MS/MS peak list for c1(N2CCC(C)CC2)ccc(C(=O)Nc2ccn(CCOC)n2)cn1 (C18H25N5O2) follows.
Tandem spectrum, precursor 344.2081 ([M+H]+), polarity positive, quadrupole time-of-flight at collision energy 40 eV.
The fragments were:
strong (>30%): 177.1396 [C11H17N2+] 203.1191 [C12H15N2O+]
medium (5-30%): 107.0608 [C6H7N2+] 175.1238 [C11H15N2+] 326.1980 [C18H24N5O+]
weak (<5%): 80.0501 [C5H6N+] 98.0969 [C6H12N+] 136.0511 [C6H6N3O+] 256.1199 [C13H14N5O+] 342.1930 344.2082 [C18H26N5O2+]
CCS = 183.3
